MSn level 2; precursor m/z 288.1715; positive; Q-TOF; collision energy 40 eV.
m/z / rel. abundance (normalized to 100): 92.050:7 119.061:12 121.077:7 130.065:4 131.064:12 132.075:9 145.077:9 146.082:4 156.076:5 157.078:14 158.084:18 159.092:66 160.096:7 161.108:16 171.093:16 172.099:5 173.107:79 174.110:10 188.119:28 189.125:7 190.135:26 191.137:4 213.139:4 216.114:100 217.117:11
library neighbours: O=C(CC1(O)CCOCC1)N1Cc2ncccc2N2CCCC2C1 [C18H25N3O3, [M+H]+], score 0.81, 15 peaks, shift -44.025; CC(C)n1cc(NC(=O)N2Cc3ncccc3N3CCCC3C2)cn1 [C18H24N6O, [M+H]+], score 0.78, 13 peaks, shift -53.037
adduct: [M+H]+
neutral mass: 287.1634
candidate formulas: C8H23ClFN7O (+1.9 ppm), C16H21N3O2 (+2.9 ppm), C15H26ClNO2 (-3.4 ppm); 15 CHNOPSFCl formulas within 10 ppm
formula: C16H21N3O2
name: 2-cyclopropyl-2-hydroxy-1-[(6S)-2,8,11-triazatricyclo[8.4.0.0,2,6]tetradeca-1(14),10,12-trien-8-yl]ethan-1-one
smiles: O=C(C(O)C1CC1)N1Cc2ncccc2N2CCCC2C1
